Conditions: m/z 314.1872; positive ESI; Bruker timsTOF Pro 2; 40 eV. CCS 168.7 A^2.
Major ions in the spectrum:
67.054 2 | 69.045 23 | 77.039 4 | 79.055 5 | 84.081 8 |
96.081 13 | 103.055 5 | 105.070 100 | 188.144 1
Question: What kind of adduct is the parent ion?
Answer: [M+H]+
Question: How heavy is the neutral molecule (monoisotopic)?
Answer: 313.1790
Question: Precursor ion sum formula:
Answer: C18H24N3O2+
Question: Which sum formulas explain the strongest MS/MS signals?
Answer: 105.070 C8H9+; 103.055 C8H7+; 96.081 C6H10N+; 84.081 C5H10N+; 79.055 C6H7+; 77.039 C6H5+; 69.045 C3H5N2+
Question: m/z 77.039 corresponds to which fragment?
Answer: C6H5+
Question: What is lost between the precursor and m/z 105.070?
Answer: C10H15N3O2
Question: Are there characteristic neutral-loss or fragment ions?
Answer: 77.039 = phenyl
Question: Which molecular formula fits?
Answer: C18H23N3O2
Question: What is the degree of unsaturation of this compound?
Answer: 9
Question: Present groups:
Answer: amide, benzene ring, imidazole
Question: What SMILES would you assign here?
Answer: O=C(COCCc1ccccc1)NC1CCCC1n1ccnc1
Question: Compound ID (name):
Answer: N-[2-(1H-imidazol-1-yl)cyclopentyl]-2-(2-phenylethoxy)acetamide
